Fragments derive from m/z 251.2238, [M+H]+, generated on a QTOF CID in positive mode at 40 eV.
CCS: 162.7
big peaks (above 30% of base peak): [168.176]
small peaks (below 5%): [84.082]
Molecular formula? C14H26N4
Which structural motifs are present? tertiary amine
SMILES: CCC1(CC)CCCN(Cc2ncnn2C)CC1
